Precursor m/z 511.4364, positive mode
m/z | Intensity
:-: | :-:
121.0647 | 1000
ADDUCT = [M]+
FORMULA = C32H55N4O+
FRAGMENTS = 121.0647 C8H9O+
DIAGNOSTIC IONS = 121.0647 = methoxybenzyl
SMILES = c1cc(OC)ccc1CN(CC[N+](C)(C)CCCCCCCCCCCCCCCC)c1ncccn1
NAME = thonzonium
INSTRUMENT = Orbitrap ID-X
COLLISION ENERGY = NCE 60
